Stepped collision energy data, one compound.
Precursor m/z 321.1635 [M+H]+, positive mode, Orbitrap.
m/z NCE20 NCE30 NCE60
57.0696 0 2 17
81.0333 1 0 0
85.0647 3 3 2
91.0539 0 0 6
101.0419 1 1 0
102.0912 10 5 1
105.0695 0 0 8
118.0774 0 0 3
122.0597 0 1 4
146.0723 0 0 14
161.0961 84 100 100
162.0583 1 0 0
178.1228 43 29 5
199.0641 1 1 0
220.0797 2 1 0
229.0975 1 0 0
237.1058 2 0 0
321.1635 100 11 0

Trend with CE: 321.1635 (C17H25N2O2S+) dominant early, 161.0961 (C11H13O+) dominant late.
FORMULA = C17H24N2O2S
SMILES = CC(C)(C)c1ccc(C(=O)NC(=S)NCC2CCCO2)cc1
